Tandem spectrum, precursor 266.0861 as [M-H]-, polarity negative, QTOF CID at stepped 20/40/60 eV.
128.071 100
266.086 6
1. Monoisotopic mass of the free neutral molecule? 267.0929
2. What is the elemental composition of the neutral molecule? C13H17NO3S
3. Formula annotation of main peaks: 128.071 C6H10NO2-
4. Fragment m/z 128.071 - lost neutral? C7H6OS
5. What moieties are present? carboxylic acid; amide; pyrrolidine; thiophene
6. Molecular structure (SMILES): Cc1ccc(CC(=O)N2CCC(C)(C(=O)O)C2)s1
7. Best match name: 3-methyl-1-[2-(5-methylthiophen-2-yl)acetyl]pyrrolidine-3-carboxylic acid
